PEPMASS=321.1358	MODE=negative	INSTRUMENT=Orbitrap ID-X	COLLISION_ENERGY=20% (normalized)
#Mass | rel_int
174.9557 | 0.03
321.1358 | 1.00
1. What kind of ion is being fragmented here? [M-H]-
2. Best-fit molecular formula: C18H18N4O2
